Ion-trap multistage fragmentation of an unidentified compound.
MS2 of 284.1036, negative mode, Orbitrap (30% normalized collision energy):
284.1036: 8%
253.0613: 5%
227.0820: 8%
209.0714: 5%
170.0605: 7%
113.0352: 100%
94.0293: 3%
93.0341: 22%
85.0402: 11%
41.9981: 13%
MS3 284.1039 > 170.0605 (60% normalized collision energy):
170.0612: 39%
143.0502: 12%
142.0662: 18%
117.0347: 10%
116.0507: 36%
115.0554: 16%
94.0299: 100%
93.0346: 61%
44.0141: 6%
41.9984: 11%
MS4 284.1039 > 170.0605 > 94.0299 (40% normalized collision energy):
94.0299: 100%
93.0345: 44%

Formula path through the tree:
C15H14N3O3- -(C4H6N2O2)-> C11H8NO- -(C6H4)-> C5H4NO-
{"adduct": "[M-H]-", "formula": "C15H15N3O3", "smiles": "CNC(=O)CNC(=O)c1ccnc(Oc2ccccc2)c1"}
